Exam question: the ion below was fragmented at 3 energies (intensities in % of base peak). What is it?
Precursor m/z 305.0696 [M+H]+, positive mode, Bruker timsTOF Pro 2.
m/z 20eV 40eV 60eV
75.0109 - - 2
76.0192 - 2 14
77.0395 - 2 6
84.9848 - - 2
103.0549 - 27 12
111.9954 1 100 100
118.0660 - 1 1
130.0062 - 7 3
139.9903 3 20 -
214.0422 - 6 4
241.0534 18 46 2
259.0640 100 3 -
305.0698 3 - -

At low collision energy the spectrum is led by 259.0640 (C14H12ClN2O+); at high energy, 111.9954 (C5H3ClN+) takes over.
FRAGMENTS: 259.0640 C14H12ClN2O+; 241.0534 C14H10ClN2+; 139.9903 C6H3ClNO+; 111.9954 C5H3ClN+; 103.0549 C8H7+; 76.0192 C5H2N+
FORMULA: C15H13ClN2O3
SMILES: O=C(NC(Cc1ccccc1)C(=O)O)c1cc(Cl)ccn1
